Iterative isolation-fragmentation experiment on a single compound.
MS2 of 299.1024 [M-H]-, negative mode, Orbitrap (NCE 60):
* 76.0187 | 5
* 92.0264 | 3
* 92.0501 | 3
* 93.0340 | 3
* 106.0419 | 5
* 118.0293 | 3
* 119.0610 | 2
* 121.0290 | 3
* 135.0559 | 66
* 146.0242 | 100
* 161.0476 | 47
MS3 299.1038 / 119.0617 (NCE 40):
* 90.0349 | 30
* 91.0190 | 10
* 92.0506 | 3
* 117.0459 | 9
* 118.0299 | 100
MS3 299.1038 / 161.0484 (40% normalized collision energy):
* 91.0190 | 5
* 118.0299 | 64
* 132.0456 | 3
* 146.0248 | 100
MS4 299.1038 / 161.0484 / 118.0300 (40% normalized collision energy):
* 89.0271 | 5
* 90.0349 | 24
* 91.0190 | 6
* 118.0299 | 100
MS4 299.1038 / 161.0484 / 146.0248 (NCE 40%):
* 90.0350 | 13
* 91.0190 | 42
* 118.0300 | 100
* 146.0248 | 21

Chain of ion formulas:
C16H15N2O4-, minus C9H8O4 gives C7H7N2-
C16H15N2O4-, minus C7H8NO2 gives C9H7NO2-, minus C2H3O gives C7H4NO-
C16H15N2O4-, minus C7H8NO2 gives C9H7NO2-, minus CH3 gives C8H4NO2-
Formula: C16H16N2O4. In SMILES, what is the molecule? COc1cccc(CN(C)C(=O)c2ccc(C(=O)O)cn2)c1.
